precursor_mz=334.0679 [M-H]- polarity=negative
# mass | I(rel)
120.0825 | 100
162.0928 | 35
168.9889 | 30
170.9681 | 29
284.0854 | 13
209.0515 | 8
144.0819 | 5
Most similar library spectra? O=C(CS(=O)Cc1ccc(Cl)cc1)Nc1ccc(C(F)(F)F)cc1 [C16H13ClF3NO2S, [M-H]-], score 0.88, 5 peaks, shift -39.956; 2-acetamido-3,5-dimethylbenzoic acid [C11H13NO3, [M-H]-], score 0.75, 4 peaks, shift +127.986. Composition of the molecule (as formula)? C17H18ClNO2S. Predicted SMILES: Cc1cccc(C)c1NC(=O)CS(=O)Cc1cccc(Cl)c1. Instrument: Bruker timsTOF Pro 2. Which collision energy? 20/40/60 eV combined. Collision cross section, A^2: 179.0.
